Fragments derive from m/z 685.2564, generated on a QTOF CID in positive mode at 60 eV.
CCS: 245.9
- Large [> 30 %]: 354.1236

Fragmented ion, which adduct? [2M+Na]+
Deduce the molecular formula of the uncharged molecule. C17H18FN3O3
